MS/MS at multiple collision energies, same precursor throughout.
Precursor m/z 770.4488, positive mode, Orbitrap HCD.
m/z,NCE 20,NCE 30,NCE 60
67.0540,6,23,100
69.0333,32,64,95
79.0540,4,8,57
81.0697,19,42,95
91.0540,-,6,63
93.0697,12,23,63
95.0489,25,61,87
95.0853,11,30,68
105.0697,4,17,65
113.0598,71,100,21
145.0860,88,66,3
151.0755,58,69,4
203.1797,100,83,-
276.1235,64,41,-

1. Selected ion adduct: [M+H]+
2. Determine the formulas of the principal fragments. 151.0755 C9H11O2+; 145.0860 C7H13O3+; 113.0598 C6H9O2+; 105.0697 C8H9+; 95.0853 C7H11+; 95.0489 C6H7O+; 93.0697 C7H9+; 91.0540 C7H7+
3. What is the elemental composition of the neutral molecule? C43H63NO11
4. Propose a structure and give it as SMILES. COC1CC(OC2C(C)=CCC3CC(CC4(CCC(C)C(C5CCCCC5)O4)O3)OC(=O)C3C=C(C)C(=NO)C4OCC(=CC=CC2C)C34O)OC(C)C1O
5. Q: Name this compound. selamectin
